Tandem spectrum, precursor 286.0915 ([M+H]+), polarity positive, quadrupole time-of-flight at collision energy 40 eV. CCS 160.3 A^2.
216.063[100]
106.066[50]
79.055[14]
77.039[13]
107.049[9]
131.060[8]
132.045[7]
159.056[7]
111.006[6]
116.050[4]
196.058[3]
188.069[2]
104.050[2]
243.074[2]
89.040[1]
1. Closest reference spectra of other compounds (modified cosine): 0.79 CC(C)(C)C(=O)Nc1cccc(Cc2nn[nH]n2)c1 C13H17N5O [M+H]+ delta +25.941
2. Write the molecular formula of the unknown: C11H10F3N5O
3. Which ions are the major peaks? 216.063 C10H9F3NO+; 106.066 C7H8N+; 79.055 C6H7+
4. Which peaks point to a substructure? 77.039 = phenyl
5. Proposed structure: O=C(CC(F)(F)F)Nc1cccc(Cc2nn[nH]n2)c1
6. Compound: 3,3,3-trifluoro-N-{3-[(2H-1,2,3,4-tetrazol-5-yl)methyl]phenyl}propanamide
